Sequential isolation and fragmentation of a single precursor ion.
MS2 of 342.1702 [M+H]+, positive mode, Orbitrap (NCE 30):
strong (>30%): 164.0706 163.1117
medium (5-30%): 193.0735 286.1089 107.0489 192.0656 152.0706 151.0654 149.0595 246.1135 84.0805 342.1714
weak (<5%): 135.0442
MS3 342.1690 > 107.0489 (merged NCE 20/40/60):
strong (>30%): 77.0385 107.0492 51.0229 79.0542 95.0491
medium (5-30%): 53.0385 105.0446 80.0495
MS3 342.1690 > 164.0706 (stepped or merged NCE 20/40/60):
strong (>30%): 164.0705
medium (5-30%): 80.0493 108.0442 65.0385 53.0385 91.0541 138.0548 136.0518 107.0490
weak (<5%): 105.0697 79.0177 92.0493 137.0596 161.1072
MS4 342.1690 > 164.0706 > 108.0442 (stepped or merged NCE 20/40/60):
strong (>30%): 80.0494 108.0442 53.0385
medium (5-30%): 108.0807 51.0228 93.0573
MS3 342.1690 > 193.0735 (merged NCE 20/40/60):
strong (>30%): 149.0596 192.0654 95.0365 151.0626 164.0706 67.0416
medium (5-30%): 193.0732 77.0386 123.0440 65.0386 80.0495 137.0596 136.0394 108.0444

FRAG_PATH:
C20H24NO4+ -(C13H17NO3)-> C7H7O+
C20H24NO4+ -(C11H14O2)-> C9H10NO2+ -(C3H4O)-> C6H6NO+
C20H24NO4+ -(C10H13O)-> C10H11NO3+
Elemental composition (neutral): C20H23NO4. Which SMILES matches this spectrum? CCC(C(=O)NCCC(O)c1ccc2c(c1)OCO2)c1ccccc1.
